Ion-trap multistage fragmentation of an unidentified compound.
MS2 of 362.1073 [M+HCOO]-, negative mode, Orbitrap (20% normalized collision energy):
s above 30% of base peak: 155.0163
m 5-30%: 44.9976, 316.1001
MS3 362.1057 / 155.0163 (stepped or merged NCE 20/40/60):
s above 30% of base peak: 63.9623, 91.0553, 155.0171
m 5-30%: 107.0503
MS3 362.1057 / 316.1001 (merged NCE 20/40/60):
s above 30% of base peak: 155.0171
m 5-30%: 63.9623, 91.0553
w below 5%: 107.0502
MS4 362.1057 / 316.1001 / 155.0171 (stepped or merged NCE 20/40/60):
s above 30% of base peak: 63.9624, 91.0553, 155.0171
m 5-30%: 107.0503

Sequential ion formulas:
C18H20NO5S-, minus C11H13NO3 gives C7H7O2S-
C18H20NO5S-, minus CH2O2 gives C17H18NO3S-, minus C10H11NO gives C7H7O2S-
Question: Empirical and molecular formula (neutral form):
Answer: C17H19NO3S
Question: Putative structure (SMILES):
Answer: Cc1ccc(S(=O)(=O)CCCC(=O)Nc2ccccc2)cc1
Question: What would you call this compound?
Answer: N-phenyl-4-tosylbutanamide
